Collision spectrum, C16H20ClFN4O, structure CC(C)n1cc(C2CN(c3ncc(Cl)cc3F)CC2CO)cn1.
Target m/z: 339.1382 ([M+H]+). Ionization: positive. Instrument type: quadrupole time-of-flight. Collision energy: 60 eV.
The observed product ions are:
81.0449:16[C4H5N2+] 111.9952:21[C5H3ClN+] 121.0765:11[C7H9N2+] 129.9859:49[C5H2ClFN+] 139.0059:13[C6H4ClN2+] 159.0126:100[C6H5ClFN2+]
Collision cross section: 184.0
